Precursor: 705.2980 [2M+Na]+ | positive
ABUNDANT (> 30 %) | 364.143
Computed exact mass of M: 341.1540
What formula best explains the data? C19H20FN3O2
Annotated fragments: 364.143 C19H20FN3NaO2+
Which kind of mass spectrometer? Bruker timsTOF Pro 2
CE: 20 eV
Collision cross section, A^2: 254.5
